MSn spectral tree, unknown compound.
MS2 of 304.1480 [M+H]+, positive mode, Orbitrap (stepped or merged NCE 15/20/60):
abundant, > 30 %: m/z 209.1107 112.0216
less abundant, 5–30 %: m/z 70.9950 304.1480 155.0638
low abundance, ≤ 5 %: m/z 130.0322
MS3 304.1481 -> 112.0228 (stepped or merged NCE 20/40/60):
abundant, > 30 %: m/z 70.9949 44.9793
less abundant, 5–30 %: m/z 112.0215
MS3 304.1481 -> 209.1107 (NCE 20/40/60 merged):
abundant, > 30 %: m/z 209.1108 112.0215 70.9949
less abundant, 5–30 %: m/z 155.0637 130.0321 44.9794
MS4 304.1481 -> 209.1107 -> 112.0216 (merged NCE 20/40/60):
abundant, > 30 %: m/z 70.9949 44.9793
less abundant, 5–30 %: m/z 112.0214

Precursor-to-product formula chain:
C16H22N3OS+ -(C5H5NO)-> C11H17N2S+ -(C6H11N)-> C5H6NS+
FORMULA	C16H21N3OS
SMILES	Cc1nc(CN2CCCC(COc3ccncc3)C2)cs1
